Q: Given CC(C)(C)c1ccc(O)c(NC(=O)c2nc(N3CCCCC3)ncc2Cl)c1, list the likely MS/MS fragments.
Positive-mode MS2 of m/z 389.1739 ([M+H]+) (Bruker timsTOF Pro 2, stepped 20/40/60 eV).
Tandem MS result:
389.174  100 C20H26ClN4O2+
196.064  71 C9H11ClN3+
371.163  58 C20H24ClN4O+
315.100  18 C16H16ClN4O+
140.002  13 C5H3ClN3+
355.132  9 C19H20ClN4O+
